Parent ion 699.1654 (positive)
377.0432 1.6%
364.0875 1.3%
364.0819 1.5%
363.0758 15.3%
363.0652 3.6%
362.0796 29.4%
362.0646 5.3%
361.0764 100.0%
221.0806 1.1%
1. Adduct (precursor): [2M+Na]+
2. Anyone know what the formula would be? C14H18N4O2S2
3. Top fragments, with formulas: 361.0764 C14H18N4NaO2S2+
4. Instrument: Bruker timsTOF Pro 2
5. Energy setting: 20 eV
6. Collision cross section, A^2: 246.7
